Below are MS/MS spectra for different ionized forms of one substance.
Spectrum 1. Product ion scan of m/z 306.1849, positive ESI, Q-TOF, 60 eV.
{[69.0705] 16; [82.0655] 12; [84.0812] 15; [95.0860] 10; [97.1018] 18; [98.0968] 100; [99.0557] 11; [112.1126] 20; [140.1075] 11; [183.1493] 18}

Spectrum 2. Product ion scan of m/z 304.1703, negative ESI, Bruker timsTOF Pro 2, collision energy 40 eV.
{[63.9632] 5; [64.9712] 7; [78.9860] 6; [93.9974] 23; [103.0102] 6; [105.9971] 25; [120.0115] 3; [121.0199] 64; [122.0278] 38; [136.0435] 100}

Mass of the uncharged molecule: 305.1776 from 306.1849 as [M+H]+; 305.1776 from 304.1703 as [M-H]-.
formula: C13H27N3O3S
fragments: from the [M+H]+ precursor, 183.1493 C10H19N2O+; 112.1126 C7H14N+; 98.0968 C6H12N+; 97.1018 C7H13+; 69.0705 C5H9+
smiles: CC(C)NS(=O)(=O)CCNC(=O)N1CCC(C)C(C)C1
name: 3,4-dimethyl-N-{2-[(propan-2-yl)sulfamoyl]ethyl}piperidine-1-carboxamide
